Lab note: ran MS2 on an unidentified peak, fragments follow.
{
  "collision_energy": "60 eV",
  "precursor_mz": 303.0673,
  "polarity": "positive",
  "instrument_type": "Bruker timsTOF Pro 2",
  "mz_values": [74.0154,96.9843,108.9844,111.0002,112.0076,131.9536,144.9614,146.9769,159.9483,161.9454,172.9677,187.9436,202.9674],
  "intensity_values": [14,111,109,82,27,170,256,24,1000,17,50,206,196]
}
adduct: [M+H]+
formula: C13H16Cl2N2O2
smiles: COc1cc(Cl)c(Cl)cc1C(=O)N1CCCC(N)C1
